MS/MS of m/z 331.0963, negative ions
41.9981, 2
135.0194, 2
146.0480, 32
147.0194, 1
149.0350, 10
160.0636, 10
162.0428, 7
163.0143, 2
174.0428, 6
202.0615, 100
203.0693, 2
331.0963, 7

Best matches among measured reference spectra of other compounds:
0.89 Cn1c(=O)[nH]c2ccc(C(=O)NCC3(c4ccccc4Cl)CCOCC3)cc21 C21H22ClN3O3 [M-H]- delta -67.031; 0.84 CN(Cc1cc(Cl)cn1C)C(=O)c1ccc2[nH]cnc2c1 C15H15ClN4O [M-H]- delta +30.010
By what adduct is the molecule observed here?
[M-H]-
What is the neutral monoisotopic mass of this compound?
332.1040
Empirical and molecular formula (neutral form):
C16H17ClN4O2
Composition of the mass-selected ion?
C16H16ClN4O2-
Annotate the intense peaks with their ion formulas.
202.0615 C10H8N3O2-
The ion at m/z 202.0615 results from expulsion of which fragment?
C6H8ClN
Inferred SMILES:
c1(CN(C)C(=O)c2ccc3[nH]c(=O)n(C)c3c2)cc(Cl)cn1C
Instrument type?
Orbitrap ID-X
Collision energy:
45% (normalized)
